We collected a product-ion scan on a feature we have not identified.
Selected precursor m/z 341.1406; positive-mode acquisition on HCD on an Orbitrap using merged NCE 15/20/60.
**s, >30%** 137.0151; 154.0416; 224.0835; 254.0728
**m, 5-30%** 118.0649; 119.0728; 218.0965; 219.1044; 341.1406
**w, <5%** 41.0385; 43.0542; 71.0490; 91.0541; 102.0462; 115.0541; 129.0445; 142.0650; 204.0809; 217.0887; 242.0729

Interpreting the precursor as [M+H]+ gives M = 341.1406 - 1.0073, i.e. 340.1333 Da.
Elemental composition C20H21ClN2O (-2.7 ppm, RDBE 11), picked from 31 formulas within 5 ppm.
Given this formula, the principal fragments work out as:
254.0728 C16H13ClN+, loss of C4H9NO
224.0835 C12H15ClNO+, loss of C8H7N
219.1044 C16H13N+, loss of C4H9ClNO
218.0965 C16H12N+, loss of C4H10ClNO
154.0416 C8H9ClN+, loss of C12H13NO
137.0151 C8H6Cl+, loss of C12H16N2O
118.0649 C8H8N+, loss of C12H14ClNO
Assign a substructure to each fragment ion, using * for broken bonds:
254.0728 *CC(c1ccccc1Cl)c1c[nH]c2ccccc12
224.0835 *C(CNC(=O)C(C)C)c1ccccc1Cl
219.1044 *CC(c1ccccc1*)c1c[nH]c2ccccc12
218.0965 *CC(c1ccccc1*)c1c[nH]c2ccccc12
What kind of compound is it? Indoles and derivatives / Indoles
Spectrum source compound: CC(C)C(=O)NCC(c1ccccc1Cl)c1c[nH]c2ccccc12, C20H21ClN2O.
